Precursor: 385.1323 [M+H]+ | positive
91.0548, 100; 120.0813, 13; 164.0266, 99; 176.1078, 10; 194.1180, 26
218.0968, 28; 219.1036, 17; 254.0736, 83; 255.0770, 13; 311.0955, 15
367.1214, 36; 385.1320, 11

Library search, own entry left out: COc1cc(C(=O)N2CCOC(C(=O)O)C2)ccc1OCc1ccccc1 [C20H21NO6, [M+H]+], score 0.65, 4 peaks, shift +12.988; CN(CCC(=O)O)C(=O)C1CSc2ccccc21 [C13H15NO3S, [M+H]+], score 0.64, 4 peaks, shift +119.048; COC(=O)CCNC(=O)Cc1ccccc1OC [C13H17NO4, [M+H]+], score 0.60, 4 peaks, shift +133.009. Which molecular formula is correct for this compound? C21H21ClN2O3. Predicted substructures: carboxylic acid; amide; benzene ring; indole; aryl chloride. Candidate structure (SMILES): CC(CN(Cc1ccccc1)C(=O)Cc1c[nH]c2cc(Cl)ccc12)C(=O)O. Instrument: Bruker timsTOF Pro 2. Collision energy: stepped 20/40/60 eV. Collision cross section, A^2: 191.1.
